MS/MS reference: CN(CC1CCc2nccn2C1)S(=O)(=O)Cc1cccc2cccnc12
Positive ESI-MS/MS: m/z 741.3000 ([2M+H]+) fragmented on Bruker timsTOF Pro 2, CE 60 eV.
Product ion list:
m/z,INTENSITY,ion
142.067,100,C10H8N+
166.136,15,
207.034,17,
221.086,14,
225.042,6,
CCS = 251.0
